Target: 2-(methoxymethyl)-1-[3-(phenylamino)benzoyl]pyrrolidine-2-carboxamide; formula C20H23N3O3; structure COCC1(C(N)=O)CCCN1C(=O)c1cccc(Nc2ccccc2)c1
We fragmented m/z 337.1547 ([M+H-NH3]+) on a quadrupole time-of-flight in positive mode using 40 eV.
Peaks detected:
strong (>30%): 168.082 196.077
medium (5-30%): 167.074
weak (<5%): 124.077 171.044
CCS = 185.2
